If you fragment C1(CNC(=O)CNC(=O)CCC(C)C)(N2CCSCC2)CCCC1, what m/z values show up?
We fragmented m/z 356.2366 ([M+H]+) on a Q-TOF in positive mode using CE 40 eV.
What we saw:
MZ | height
----- | -----
75.056 | 12
81.070 | 91
98.097 | 80
99.081 | 21
104.053 | 100
128.108 | 33
155.119 | 86
156.102 | 25
CCS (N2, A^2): 184.1
